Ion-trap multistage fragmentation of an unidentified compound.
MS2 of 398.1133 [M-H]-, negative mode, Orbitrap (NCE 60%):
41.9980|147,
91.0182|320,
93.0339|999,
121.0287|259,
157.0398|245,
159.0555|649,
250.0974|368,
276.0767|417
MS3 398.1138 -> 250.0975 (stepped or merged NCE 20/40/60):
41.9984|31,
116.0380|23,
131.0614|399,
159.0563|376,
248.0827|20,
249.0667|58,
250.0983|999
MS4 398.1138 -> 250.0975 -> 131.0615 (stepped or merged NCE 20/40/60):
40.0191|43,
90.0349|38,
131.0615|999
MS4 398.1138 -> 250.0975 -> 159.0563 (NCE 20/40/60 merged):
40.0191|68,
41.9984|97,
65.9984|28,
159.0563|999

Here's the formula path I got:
C23H16N3O4- -(C8H4O3)-> C15H12N3O- -(C7H5NO)-> C8H7N2-
C23H16N3O4- -(C8H4O3)-> C15H12N3O- -(C6H5N)-> C9H7N2O-
1. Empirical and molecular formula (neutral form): C23H17N3O4
2. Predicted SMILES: Cc1nc2ccccc2c(=O)n1-c1cccc(NC(=O)c2ccc3c(c2)OCO3)c1
